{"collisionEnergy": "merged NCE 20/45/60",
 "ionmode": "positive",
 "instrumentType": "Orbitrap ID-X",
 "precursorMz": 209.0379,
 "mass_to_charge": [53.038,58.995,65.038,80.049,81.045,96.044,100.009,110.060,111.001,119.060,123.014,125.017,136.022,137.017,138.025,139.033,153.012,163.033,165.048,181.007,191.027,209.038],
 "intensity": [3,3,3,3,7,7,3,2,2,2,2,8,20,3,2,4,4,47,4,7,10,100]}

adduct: [M+H]+
formula: C9H8N2O2S
groups: carboxylic acid; imidazole; thiazole
smiles: O=C(O)c1c(C2CC2)nc2sccn12
